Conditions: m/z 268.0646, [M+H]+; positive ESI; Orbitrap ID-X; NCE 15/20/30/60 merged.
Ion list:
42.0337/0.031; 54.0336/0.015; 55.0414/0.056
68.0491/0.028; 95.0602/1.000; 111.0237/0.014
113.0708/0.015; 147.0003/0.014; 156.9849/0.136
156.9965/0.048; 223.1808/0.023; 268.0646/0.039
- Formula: C12H11ClFN3O
- Canonical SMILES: Cn1ccc(CNC(=O)c2ccc(F)cc2Cl)n1
